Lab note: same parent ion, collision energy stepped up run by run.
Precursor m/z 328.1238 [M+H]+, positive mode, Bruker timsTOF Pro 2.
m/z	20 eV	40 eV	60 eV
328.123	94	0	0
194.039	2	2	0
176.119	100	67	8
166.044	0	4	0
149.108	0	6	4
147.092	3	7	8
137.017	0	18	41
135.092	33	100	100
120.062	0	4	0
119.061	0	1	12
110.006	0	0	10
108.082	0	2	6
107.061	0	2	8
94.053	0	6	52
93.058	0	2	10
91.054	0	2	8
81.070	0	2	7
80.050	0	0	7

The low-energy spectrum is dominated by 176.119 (C10H14N3+), the high-energy spectrum by 135.092 (C8H11N2+).
{"fragments": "176.119 C10H14N3+; 137.017 C6H5N2S+; 135.092 C8H11N2+; 119.061 C7H7N2+; 94.053 C5H6N2+; 93.058 C6H7N+", "formula": "C16H17N5OS", "name": "5-({1-cyclopropyl-1H,4H,5H,6H,7H-imidazo[4,5-c]pyridin-5-yl}methyl)-3-(thiophen-2-yl)-1,2,4-oxadiazole", "smiles": "c1csc(-c2noc(CN3CCc4c(ncn4C4CC4)C3)n2)c1"}
